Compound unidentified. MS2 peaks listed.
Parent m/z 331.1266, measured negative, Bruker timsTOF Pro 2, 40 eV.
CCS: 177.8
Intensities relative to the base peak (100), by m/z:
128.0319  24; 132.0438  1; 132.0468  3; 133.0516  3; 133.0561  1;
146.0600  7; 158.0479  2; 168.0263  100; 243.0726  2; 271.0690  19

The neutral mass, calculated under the [M-H]- assumption, is 331.1266 + 1.0073 = 332.1339 Da.
Formula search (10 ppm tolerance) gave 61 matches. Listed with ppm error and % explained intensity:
C18H18F2N2O2 +0.7 ppm, 100%
C13H16N8O3 -2.0 ppm, 99%
C12H20N4O7 +2.0 ppm, 98%
C15H25ClN2O2S +4.1 ppm, 99%
C14H25N2O3PS +4.6 ppm, 100%
Result: C18H18F2N2O2 (+0.7 ppm, RDBE 10). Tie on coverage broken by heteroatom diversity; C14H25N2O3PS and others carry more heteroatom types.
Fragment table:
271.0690 C15H9F2N2O-, loss of C3H8O
168.0263 C8H4F2NO-, loss of C10H13NO
146.0600 C9H8NO-, loss of C9H9F2NO
133.0516 C8H7NO-, loss of C10H10F2NO
128.0319 C6H4F2N-, loss of C12H13NO2
Pretty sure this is COc1cccc2c1N(CC(=O)Nc1cc(F)cc(F)c1)CCC2 - formula checks out as C18H18F2N2O2.
